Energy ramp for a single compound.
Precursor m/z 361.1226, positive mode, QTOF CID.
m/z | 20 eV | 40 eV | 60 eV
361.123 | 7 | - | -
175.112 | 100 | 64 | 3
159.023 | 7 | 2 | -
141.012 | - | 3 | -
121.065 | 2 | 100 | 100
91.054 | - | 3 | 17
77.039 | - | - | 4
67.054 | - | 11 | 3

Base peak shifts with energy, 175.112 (C12H15O+) first, then 121.065 (C8H9O+) at the top of the ramp.
adduct: [M+H]+
fragments: 175.112 C12H15O+; 121.065 C8H9O+; 91.054 C7H7+; 67.054 C5H7+
formula: C18H20N2O4S
smiles: COc1cccc(C2(C(=O)NCc3nc(C(=O)O)cs3)CCCC2)c1
